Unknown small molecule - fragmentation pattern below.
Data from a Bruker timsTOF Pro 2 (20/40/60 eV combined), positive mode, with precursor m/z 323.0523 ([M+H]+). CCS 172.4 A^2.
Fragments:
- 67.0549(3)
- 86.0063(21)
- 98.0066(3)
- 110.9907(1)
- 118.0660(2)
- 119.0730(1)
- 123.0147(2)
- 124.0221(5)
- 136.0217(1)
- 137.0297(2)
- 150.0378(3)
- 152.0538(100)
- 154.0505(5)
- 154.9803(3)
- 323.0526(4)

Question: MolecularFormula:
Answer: C14H14N2O3S2
Question: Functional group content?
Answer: carboxylic acid; amide; thiophene; thiazole
Question: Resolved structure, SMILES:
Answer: c1csc(C2(NC(=O)c3ccc(C(=O)O)s3)CCCC2)n1
